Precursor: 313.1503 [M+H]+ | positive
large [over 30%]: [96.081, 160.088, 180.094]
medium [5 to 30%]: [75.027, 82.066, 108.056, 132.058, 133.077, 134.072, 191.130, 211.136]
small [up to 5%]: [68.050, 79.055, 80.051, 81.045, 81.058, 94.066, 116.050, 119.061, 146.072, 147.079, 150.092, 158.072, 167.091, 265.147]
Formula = C14H21FN4OS
Rdbe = 6
Smiles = C1(F)CC(CN(C)C(=O)CCSC)N(c2ccncn2)C1
Instrument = Bruker timsTOF Pro 2
Collision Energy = 40 eV
Ccs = 173.2
